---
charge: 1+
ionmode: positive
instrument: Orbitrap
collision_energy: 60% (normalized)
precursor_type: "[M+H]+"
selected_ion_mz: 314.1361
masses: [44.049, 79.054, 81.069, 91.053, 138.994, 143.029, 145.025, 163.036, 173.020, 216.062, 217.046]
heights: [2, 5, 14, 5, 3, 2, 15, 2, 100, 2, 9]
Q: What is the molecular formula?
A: C16H18F3NO2
Q: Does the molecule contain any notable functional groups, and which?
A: amide, benzene ring, morpholine, trifluoromethyl
Q: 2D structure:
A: O=C(c1ccc(C(F)(F)F)cc1)N1CCOC2CCCCC21
